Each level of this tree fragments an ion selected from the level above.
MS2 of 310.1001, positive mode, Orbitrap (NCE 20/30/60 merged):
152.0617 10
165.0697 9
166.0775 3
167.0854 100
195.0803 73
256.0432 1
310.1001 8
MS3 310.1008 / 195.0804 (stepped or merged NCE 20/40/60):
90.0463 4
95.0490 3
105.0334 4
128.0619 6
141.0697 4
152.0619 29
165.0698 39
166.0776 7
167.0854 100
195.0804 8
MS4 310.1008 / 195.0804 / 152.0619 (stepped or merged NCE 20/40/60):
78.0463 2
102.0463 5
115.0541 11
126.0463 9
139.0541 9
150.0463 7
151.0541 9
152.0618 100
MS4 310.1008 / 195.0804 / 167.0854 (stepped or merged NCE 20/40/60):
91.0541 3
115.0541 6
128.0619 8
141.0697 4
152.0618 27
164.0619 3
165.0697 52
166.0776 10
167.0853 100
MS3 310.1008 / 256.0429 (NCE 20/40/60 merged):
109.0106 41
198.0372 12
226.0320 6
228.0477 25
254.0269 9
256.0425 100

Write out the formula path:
C17H16N3OS+, minus C3H5N3S gives C14H11O+, minus C2H3O gives C12H8+
C17H16N3OS+, minus C3H5N3S gives C14H11O+, minus CO gives C13H11+
Ion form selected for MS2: [M+H]+. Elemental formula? C17H15N3OS. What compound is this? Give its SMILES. Cn1cnnc1SCc1ccc(C(=O)c2ccccc2)cc1.
